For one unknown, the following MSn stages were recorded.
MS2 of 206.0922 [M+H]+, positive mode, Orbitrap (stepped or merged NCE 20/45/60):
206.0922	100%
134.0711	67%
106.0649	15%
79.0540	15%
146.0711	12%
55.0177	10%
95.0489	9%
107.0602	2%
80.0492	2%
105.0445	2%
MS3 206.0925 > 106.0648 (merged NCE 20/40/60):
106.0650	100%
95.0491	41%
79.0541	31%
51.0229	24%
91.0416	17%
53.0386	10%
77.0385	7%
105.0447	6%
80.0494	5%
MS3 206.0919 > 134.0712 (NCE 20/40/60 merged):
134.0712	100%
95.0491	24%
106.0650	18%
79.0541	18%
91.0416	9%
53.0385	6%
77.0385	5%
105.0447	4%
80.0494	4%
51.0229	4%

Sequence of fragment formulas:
C10H12N3O2+ -(C3H4O2)-> C7H8N3+
formula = C10H11N3O2
smiles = Cc1cnc2nn(CCC(=O)O)cc2c1
name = 3-(5-methyl-2H-pyrazolo[3,4-b]pyridin-2-yl)propanoic acid
